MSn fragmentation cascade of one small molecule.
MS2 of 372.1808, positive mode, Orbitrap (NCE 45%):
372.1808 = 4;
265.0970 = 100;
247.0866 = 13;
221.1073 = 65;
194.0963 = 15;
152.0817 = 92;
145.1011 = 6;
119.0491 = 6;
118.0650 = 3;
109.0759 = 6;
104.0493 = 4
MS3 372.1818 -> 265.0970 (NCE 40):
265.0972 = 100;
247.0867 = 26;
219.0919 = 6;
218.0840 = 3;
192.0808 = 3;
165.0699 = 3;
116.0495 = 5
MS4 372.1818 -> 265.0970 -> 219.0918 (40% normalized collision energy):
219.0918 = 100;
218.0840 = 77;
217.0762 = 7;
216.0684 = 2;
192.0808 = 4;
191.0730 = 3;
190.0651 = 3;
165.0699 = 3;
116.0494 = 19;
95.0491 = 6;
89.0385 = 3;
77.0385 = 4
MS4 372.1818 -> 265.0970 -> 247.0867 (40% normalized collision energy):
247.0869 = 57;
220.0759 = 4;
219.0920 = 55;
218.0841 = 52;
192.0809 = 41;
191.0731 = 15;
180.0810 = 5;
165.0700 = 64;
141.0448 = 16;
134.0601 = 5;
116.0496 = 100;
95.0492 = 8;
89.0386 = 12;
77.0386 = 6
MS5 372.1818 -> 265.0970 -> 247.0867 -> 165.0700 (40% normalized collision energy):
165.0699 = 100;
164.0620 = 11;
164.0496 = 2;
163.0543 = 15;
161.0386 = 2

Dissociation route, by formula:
C22H22N5O+ -(C8H11)-> C14H11N5O+ -(H2O)-> C14H9N5+
What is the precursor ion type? [M+H]+. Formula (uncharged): C22H21N5O. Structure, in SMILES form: CCc1ncn(C)c1NC(=O)c1cc(-c2ccccc2)n(-c2ccccc2)n1.
